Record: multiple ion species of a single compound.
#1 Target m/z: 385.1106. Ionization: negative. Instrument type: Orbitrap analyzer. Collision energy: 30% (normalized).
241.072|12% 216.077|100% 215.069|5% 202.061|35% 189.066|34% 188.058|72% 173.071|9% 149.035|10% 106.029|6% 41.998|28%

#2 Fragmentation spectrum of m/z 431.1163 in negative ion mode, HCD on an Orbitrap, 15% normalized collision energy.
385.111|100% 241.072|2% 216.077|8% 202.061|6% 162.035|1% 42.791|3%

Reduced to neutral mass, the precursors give 386.1179 from 385.1106 as [M-H]-; 386.1181 from 431.1163 as [M+HCOO]-.
1. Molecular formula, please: C19H16F2N4O3
2. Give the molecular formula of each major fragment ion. from the [M+HCOO]- precursor, 385.111 C19H15F2N4O3-
3. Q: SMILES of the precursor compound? N(Cc1ccc(F)cc1F)C(=O)Cn1cc(-c2nc(C3CC3)no2)ccc1=O
